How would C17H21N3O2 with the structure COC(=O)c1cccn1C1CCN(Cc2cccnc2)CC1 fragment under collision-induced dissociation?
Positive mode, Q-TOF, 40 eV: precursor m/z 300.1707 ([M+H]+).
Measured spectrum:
major (over 30%) at m/z 92.0499 [C6H6N+] 94.0654 [C6H8N+].
moderate (5 to 30%) at m/z 82.0654 [C5H8N+] 173.1082 [C11H13N2+] 175.1235 [C11H15N2+].
minor (up to 5%) at m/z 65.0391 [C5H5+] 126.0552 [C6H8NO2+] 147.0922 [C9H11N2+].
CCS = 168.4
